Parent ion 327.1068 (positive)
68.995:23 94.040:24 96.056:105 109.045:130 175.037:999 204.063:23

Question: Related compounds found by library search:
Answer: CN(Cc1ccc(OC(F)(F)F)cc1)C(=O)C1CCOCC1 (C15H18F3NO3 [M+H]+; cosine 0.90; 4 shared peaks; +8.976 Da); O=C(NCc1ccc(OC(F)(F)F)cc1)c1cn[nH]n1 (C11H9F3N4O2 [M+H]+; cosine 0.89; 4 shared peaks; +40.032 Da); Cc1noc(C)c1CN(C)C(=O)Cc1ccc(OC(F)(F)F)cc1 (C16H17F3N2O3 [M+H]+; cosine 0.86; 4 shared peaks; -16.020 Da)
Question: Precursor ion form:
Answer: [M+H]+
Question: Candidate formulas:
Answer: C14H13F3N4O2 (+1.4 ppm), C16H20ClFN2S (-7.5 ppm), C7H18F4N6S2 (+7.6 ppm); 69 CHNOPSFCl formulas within 10 ppm
Question: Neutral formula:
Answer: C14H13F3N4O2
Question: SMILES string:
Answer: CN(Cc1ccc(OC(F)(F)F)cc1)C(=O)c1nccnc1N
Question: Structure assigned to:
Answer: 3-amino-N-methyl-N-{[4-(trifluoromethoxy)phenyl]methyl}pyrazine-2-carboxamide
Question: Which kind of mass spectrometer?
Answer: Bruker timsTOF Pro 2
Question: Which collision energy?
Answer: 40 eV
Question: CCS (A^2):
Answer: 164.4
